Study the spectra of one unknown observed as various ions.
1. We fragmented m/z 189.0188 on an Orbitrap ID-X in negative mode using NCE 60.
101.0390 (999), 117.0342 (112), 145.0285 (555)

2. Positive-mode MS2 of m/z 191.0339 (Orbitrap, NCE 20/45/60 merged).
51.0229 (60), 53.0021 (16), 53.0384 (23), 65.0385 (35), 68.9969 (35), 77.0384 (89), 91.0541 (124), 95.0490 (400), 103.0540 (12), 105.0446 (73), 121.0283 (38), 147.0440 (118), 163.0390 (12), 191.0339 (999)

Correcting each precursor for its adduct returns 190.0261 from 189.0188 as [M-H]-; 190.0266 from 191.0339 as [M+H]+.
- Candidate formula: C10H6O4
- What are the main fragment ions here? from the [M-H]- precursor, 145.0285 C9H5O2-, 117.0342 C8H5O-, 101.0390 C8H5-
- Which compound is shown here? chromocarb
- Resolved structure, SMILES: c1c(C(=O)O)oc2ccccc2c1=O
